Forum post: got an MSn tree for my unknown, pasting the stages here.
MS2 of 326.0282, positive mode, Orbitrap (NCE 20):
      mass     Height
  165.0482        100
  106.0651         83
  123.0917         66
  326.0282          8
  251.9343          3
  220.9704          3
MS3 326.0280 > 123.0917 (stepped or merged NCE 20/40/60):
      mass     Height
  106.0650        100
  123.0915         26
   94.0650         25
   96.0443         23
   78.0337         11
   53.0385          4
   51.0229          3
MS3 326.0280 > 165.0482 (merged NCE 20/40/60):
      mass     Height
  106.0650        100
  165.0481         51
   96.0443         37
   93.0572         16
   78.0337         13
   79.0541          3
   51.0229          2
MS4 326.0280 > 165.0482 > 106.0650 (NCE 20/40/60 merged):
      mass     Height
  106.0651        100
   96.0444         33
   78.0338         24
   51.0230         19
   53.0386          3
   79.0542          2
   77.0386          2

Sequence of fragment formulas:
C14H14Cl2N3S+ -(C7H3Cl2NS)-> C7H11N2+
C14H14Cl2N3S+ -(C6H5Cl2N)-> C8H9N2S+ -(CHNS)-> C7H8N+
Question: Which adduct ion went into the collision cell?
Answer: [M+H]+
Question: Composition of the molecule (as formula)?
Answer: C14H13Cl2N3S
Question: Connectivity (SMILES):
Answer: C(=S)(NCCc1ccccn1)Nc1ccc(Cl)c(Cl)c1
